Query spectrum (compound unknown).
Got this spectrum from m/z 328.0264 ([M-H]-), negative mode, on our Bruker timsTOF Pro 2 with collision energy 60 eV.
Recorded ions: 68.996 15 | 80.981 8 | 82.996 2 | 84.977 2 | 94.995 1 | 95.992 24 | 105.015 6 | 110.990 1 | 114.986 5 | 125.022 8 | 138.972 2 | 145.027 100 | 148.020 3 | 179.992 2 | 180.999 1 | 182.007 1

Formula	C14H10F3NO3S
Smiles	COC(=O)c1csc(NC(=O)c2ccccc2C(F)(F)F)c1
